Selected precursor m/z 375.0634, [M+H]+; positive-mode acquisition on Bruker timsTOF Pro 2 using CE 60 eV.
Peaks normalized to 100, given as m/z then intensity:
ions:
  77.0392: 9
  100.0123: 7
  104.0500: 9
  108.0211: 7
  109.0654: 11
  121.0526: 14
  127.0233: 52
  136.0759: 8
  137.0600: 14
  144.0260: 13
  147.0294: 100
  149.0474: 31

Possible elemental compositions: C18H15FN2O2S2 (+0.6 ppm), C15H13F3N2O4S (+3.5 ppm), C16H19ClO6S (-7.9 ppm), C13H13F3N6S2 (-9.1 ppm); 187 CHNOPSFCl formulas within 10 ppm
Predicted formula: C15H13F3N2O4S
Propose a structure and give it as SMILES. COc1ccc2c(c1)N(S(=O)(=O)c1ccc(C(F)(F)F)nc1)CCO2
